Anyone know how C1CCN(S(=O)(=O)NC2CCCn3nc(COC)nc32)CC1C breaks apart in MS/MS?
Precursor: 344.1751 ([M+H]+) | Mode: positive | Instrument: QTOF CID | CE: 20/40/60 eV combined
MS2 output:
big peaks, over 30%: 100.1128,213.0452,245.0712,344.1761 | mid-size peaks, 5 to 30%: 135.0798,166.0983 | small peaks, up to 5%: 98.0972,107.0739,136.0874,149.0828
